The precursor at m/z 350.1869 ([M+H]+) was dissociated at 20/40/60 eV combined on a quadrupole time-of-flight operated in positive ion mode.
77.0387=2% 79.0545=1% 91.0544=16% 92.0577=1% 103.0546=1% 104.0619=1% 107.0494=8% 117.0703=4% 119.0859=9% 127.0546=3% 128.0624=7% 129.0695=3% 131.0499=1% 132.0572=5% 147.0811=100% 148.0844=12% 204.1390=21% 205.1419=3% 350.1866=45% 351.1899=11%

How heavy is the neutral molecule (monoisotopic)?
349.1790
Possible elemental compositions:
C15H28ClF4NO (+0.2 ppm), C21H23N3O2 (+1.7 ppm), C14H28FN5S2 (+7.5 ppm); 41 CHNOPSFCl formulas within 10 ppm
Which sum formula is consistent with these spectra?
C21H23N3O2
Q: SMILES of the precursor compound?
CCN(CCc1ccc2c(c1)CCO2)Cc1nc2ccccc2c(=O)[nH]1
